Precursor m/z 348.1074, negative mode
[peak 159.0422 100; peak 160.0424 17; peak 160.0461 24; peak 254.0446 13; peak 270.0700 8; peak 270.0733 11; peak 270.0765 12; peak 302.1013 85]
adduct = [M+HCOO]-
formula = C14H16F3NO3
smiles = COC(=O)C(C)(C)NC(=O)Cc1ccc(C(F)(F)F)cc1
instrument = Bruker timsTOF Pro 2
collision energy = 20/40/60 eV combined
ccs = 175.8
